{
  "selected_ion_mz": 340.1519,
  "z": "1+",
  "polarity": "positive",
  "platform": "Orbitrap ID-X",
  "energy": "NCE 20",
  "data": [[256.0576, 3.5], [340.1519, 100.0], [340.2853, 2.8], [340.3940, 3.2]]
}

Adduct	[M+Na]+
Formula	C18H23NO4
Class	Organoheterocyclic compounds / Furopyridines
Np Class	Alkaloids; Anthranilic acid alkaloids
Smiles	C1(CC=C(C)C)(OC)c2nc3occc3c(OC)c2CCC1O
Name	Haplophyllidine
Main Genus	Haplophyllum
